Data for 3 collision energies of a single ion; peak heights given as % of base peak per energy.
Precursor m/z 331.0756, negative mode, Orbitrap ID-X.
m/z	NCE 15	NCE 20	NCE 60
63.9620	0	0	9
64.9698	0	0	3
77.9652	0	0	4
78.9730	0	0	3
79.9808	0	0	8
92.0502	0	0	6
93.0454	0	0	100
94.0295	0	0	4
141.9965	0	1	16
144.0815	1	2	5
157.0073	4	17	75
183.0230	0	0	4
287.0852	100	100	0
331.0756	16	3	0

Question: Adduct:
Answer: [M-H]-
Question: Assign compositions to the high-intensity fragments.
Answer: 287.0852 C15H15N2O2S-, 157.0073 C5H5N2O2S-, 141.9965 C5H4NO2S-
Question: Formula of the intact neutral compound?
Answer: C16H16N2O4S
Question: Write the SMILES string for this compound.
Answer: OC(=O)c1ncccc1S(=O)(=O)NC1CCc2ccccc2C1
